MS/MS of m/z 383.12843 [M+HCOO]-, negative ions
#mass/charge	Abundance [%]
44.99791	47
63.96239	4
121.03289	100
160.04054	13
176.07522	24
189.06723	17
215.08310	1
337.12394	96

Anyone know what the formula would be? C16H22N2O4S. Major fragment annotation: 337.12394 C16H21N2O4S-; 189.06723 C10H9N2O2-; 176.07522 C7H14NO2S-; 160.04054 C9H6NO2-; 121.03289 C4H9O2S-. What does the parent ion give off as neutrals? CH2O2 (formic acid from the adduct) to 337.12394. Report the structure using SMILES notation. C1C(S(=O)(=O)CC(C)C)CN1C(=O)CNC(=O)c1ccccc1. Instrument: Orbitrap ID-X. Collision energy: NCE 20%.
